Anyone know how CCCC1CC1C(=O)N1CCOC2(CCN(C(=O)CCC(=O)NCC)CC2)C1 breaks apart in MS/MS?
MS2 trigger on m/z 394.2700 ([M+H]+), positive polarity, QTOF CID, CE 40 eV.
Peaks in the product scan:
96.0812 (10%)
111.0809 (14%)
128.0711 (19%)
140.1075 (7%)
239.1394 (17%)
267.2067 (8%)
321.2175 (9%)
349.2129 (100%)
CCS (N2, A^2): 203.7
